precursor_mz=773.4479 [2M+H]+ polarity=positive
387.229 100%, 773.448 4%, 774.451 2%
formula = C22H30N2O4
instrument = Bruker timsTOF Pro 2
collision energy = 20 eV
ccs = 279.2
